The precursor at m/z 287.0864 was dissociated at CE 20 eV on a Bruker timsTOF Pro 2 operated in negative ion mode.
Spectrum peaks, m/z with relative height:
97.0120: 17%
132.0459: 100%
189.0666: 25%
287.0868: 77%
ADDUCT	[M-H]-
FORMULA	C15H16N2O2S
GROUPS	amide; benzene ring; thiophene
SMILES	CNC(=O)Cc1ccc(NC(=O)c2sccc2C)cc1
NAME	3-methyl-N-{4-[(methylcarbamoyl)methyl]phenyl}thiophene-2-carboxamide
